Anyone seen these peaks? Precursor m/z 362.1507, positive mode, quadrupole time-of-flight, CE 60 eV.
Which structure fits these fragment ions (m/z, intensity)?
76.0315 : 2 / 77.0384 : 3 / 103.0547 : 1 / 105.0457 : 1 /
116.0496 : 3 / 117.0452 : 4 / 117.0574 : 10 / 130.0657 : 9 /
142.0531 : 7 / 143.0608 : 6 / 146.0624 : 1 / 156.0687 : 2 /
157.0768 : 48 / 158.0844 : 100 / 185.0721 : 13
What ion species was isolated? [M+H]+
Determine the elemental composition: C21H19N3O3
What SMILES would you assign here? COC(=O)c1ccc2c(c1)CCN2C(=O)c1ccc2nc(C)c(C)nc2c1
